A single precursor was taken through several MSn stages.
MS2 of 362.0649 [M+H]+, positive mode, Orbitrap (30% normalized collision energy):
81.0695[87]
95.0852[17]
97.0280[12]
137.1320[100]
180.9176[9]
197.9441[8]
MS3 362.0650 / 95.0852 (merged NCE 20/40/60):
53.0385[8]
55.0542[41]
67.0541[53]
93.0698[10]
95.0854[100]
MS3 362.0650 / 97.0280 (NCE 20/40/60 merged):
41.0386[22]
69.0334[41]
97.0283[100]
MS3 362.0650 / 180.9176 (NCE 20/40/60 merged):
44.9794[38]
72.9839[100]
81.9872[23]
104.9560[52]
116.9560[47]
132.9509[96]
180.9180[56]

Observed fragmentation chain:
C15H21ClNO3S2+, minus C8H10ClNO3S2 gives C7H11+
C15H21ClNO3S2+, minus C11H19NO gives C4H2ClO2S2+
{"formula": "C15H20ClNO3S2", "smiles": "O=C(NS(=O)(=O)c1sccc1Cl)C1CCC2CCCCC2C1"}
